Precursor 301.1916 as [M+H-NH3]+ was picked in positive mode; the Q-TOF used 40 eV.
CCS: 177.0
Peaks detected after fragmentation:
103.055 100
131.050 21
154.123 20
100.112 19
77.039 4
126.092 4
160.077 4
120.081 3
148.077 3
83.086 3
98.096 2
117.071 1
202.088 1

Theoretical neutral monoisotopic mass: 317.2103
Formula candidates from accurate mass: C18H27N3O2 (+1.7 ppm), C8H25F2N9O2 (+3.0 ppm), C13H27F4N3O (+5.8 ppm); 12 CHNOPSFCl formulas within 10 ppm
Neutral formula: C18H27N3O2
Q: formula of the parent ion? C18H25N2O2+
Peaks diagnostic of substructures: 77.039 = phenyl
Resolved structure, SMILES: CC1CCCN(C(=O)CCNC(=O)C(C)(N)c2ccccc2)C1
